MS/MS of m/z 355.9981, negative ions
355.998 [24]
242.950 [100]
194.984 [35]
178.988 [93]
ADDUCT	[M-H]-
NEUTRAL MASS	357.0049
CANDIDATE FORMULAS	C12H11ClF3NO4S (+1.2 ppm), C12H5F6NO5 (-5.1 ppm), C11H17ClNO4PS2 (+8.0 ppm); 134 CHNOPSFCl formulas within 10 ppm
FORMULA	C12H11ClF3NO4S
PRECURSOR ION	C12H10ClF3NO4S-
FRAGMENTS	242.950 C7H3ClF3O2S-, 178.988 C7H3ClF3-
SMILES	O=C(O)C1CCCN1S(=O)(=O)c1cc(Cl)ccc1C(F)(F)F
NAME	1-[5-chloro-2-(trifluoromethyl)benzenesulfonyl]pyrrolidine-2-carboxylic acid
INSTRUMENT	Bruker timsTOF Pro 2
COLLISION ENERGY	20 eV
CCS	167.2
